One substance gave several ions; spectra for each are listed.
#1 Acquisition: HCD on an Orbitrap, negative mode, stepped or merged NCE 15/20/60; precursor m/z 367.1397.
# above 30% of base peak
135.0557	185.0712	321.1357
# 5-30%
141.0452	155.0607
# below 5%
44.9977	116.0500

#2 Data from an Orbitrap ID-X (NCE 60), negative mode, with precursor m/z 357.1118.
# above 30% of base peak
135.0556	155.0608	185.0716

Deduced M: 322.1415 from 367.1397 as [M+HCOO]-, 322.1424 from 357.1118 as [M+Cl]-.
FORMULA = C18H18N4O2
FRAGMENTS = from the [M+Cl]- precursor, 185.0716 C11H9N2O-, 155.0608 C10H7N2-
SMILES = O=C(NCCn1cnc(C2CC2)cc1=O)c1ccc2cc[nH]c2c1
